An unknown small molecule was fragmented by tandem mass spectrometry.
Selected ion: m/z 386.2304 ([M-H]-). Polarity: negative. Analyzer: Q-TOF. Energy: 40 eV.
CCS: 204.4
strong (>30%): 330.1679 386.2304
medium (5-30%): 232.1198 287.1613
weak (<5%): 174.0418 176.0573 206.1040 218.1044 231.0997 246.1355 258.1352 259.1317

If [M-H]- is correct, the neutral compound is 386.2304 + 1.0073 = 387.2377 Da.
Elemental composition C19H29N7O2 (-1.5 ppm, RDBE 9), picked from 41 formulas within 10 ppm.
Reading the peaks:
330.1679 C15H20N7O2-, loss of butene (C4H8)
287.1613 C14H19N6O-, loss of C5H9NO
232.1198 C11H14N5O-, loss of C8H14N2O
218.1044 C10H12N5O-, loss of C9H16N2O
206.1040 C9H12N5O-, loss of C10H16N2O
176.0573 C7H6N5O-, loss of C12H22N2O
Result: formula C19H29N7O2, SMILES CC(C)(C)n1ncc2c(=O)[nH]c(N3CCN(CC(=O)N4CCCC4)CC3)nc21
